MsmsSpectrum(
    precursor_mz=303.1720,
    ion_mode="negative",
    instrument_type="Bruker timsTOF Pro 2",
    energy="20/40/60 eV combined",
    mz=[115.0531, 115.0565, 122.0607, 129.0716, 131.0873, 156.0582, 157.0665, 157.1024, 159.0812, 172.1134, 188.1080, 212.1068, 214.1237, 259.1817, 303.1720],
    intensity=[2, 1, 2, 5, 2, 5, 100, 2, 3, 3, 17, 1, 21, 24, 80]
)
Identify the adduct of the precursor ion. [M-H]-. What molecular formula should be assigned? C17H24N2O3. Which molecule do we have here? 2-{N-[2-(dimethylamino)ethyl]-1-[2-(2-methylphenyl)cyclopropyl]formamido}acetic acid. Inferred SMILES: Cc1ccccc1C1CC1C(=O)N(CCN(C)C)CC(=O)O.
